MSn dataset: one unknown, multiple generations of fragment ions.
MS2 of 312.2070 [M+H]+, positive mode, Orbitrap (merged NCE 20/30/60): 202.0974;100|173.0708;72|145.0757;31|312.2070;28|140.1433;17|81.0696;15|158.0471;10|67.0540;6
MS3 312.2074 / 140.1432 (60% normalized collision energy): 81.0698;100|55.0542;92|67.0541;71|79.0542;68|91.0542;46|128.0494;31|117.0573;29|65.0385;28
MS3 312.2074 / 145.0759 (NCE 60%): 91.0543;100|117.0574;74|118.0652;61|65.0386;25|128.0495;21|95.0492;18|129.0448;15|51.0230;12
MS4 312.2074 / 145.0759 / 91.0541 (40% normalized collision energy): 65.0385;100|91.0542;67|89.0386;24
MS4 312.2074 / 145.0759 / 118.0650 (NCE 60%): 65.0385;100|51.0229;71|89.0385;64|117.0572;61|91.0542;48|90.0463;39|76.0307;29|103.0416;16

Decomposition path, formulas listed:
C19H26N3O+, minus C10H8N2O gives C9H18N+
C19H26N3O+, minus C10H17NO gives C9H9N2+, minus C2H2N2 gives C7H7+
C19H26N3O+, minus C10H17NO gives C9H9N2+, minus CHN gives C8H8N+
Q: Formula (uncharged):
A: C19H25N3O
Q: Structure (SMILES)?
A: Cn1ccc2ccc(NC(=O)N3CC4CCCCCCC43)cc21
